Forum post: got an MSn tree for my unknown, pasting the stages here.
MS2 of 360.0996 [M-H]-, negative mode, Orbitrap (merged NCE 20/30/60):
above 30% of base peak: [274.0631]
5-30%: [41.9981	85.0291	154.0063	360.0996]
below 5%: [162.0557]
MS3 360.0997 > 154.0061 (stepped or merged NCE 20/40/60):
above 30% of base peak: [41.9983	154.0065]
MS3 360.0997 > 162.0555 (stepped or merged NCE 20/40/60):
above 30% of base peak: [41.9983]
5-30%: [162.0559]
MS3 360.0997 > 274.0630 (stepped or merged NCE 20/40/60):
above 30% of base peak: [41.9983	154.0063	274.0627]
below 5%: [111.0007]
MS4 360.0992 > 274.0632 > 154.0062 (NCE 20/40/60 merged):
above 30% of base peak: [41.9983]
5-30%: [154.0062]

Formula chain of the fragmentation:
C19H19ClNO4- -(C12H14O3)-> C7H5ClNO-
C19H19ClNO4- -(C10H11ClO2)-> C9H8NO2-
C19H19ClNO4- -(C4H6O2)-> C15H13ClNO2- -(C8H8O)-> C7H5ClNO-
MolecularFormula: C19H20ClNO4
Which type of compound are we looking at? Benzene and substituted derivatives / Phenoxyacetic acid derivatives
Best-matching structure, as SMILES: CC(C)(Oc1ccc(CCNC(=O)c2ccc(Cl)cc2)cc1)C(=O)O
Substance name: bezafibrate
